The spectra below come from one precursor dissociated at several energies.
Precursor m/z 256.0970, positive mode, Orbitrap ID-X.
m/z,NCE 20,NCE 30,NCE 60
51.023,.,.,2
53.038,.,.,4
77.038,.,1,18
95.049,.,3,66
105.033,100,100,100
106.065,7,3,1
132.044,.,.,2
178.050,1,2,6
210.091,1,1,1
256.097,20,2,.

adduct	[M+H]+
fragments	105.033 C7H5O+; 77.038 C6H5+
formula	C15H13NO3
smiles	O=C(c1ccccc1)c1ccc2n1CCC2C(=O)O
name	Ketorolac
